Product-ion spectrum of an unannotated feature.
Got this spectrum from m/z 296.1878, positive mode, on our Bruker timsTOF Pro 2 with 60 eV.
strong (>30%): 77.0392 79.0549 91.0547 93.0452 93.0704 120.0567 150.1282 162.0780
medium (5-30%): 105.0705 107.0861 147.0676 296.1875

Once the [M+H]+ adduct is accounted for, M = 296.1878 - 1.0073 = 295.1805 Da.
Exam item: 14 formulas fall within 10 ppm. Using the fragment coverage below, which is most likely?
C14H22FN5O -1.1 ppm, 100%
C17H21N5 +2.8 ppm, 100%
C16H26ClN3 -3.4 ppm, 94%
C14H25N5S -8.6 ppm, 100%
Rather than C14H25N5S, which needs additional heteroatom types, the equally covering C17H21N5 is selected (+2.8 ppm, RDBE 10).
Product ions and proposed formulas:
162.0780 C7H8N5+, loss of C10H14
150.1282 C10H16N+, loss of C7H6N4
147.0676 C7H7N4+, loss of C10H15N
107.0861 C8H11+, loss of C9H11N5
105.0705 C8H9+, loss of C9H13N5
93.0704 C7H9+, loss of C10H13N5
79.0549 C6H7+, loss of C11H15N5
Cleaved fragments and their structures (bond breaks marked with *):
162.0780 *N(*)c1cncc(-n2cccn2)n1
150.1282 *N1CC2CC3CC(C2)CC1C3
147.0676 *c1cncc(-n2cccn2)n1
The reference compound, c1cnn(-c2cncc(N3CC4CC5CC(C4)CC3C5)n2)c1, has the formula C17H21N5.
